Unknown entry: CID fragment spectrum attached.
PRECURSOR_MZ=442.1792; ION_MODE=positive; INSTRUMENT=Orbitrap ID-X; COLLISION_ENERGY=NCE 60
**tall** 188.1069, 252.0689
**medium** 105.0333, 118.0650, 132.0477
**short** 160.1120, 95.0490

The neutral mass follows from [M+H]+ as 442.1792 - 1.0073 = 441.1719 Da.
Elemental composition C23H27N3O4S (-0.7 ppm, RDBE 12), picked from 96 formulas within 5 ppm.
Taking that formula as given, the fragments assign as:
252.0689 C12H14NO3S+, loss of C11H14N2O
132.0477 C5H10NOS+, loss of C18H18N2O3
118.0650 C8H8N+, loss of C15H20N2O4S
105.0333 C7H5O+, loss of C16H23N3O3S; benzoyl
Structure: CCNC(=O)C1Cc2ccccc2N1C(=O)c1ccc(S(=O)(=O)N2CCCCC2)cc1 (C23H27N3O4S).
